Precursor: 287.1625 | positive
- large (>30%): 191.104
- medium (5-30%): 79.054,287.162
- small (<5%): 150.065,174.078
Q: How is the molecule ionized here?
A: [M+H]+
Q: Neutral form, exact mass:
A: 286.1542
Q: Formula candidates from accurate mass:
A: C13H22F4O2 (-1.3 ppm), C12H23N4O2P (-2.2 ppm), C13H23ClN4O (-2.8 ppm), C14H18N6O (+3.5 ppm); 8 CHNOPSFCl formulas within 5 ppm
Q: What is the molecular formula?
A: C14H18N6O
Q: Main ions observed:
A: 191.104 C8H11N6+, 79.054 C6H7+
Q: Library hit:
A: abacavir
Q: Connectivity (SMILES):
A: Nc1nc(NC2CC2)c2ncn(C3C=CC(CO)C3)c2n1
Q: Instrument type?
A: Orbitrap ID-X
Q: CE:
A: 30% (normalized)
